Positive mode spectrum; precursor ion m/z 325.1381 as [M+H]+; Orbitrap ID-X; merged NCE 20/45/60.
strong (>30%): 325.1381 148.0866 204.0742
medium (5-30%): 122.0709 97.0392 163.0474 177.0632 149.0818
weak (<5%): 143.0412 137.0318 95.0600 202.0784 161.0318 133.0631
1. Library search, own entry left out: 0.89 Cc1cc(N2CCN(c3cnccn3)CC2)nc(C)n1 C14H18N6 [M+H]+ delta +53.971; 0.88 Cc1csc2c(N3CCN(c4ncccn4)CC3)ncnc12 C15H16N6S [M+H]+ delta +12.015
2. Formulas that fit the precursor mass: C14H15F3N6 (-0.6 ppm), C14H23F2O4P (+1.9 ppm), C11H22ClFN6S (+2.8 ppm), C19H20N2OS (+3.7 ppm); 23 CHNOPSFCl formulas within 5 ppm
3. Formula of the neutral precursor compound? C14H15F3N6
4. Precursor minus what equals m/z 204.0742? C6H7N3
5. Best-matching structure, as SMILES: Cc1nc(N2CCN(c3cnccn3)CC2)cc(C(F)(F)F)n1
